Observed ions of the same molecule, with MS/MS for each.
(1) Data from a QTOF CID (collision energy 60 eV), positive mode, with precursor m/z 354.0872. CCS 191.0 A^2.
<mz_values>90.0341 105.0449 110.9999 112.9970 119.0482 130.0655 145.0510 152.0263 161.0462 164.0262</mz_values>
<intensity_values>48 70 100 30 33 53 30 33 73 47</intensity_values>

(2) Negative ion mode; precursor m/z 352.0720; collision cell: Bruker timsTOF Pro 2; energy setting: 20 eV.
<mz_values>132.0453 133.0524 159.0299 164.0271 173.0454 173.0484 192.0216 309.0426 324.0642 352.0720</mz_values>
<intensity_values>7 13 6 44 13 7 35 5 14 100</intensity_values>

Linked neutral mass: 353.0799 from 354.0872 as [M+H]+, 353.0793 from 352.0720 as [M-H]-
1. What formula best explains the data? C16H12ClN7O
2. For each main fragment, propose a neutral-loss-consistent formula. from the [M+H]+ precursor, 161.0462 C7H5N4O+, 145.0510 C7H5N4+, 110.9999 C6H4Cl+
3. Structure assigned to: N-(1H-1,2,3-benzotriazol-5-yl)-1-(2-chlorophenyl)-5-methyl-1H-1,2,3-triazole-4-carboxamide
4. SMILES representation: Cc1c(C(=O)Nc2ccc3[nH]nnc3c2)nnn1-c1ccccc1Cl
